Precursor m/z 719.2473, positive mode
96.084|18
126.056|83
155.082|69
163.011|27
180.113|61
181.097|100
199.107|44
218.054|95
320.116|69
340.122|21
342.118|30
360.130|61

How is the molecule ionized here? [2M+H]+. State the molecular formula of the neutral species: C14H16F3N5O3. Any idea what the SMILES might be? CNC(=O)C1CC(=O)N(C2CN(C(=O)c3nc[nH]c3C(F)(F)F)C2)C1. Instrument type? Bruker timsTOF Pro 2. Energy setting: 60 eV. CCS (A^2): 244.8.
